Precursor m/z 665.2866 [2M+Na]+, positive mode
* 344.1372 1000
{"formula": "C19H19N3O2", "fragments": "344.1372 C19H19N3NaO2+", "instrument": "Bruker timsTOF Pro 2", "collision_energy": "20 eV", "ccs": "249.3"}
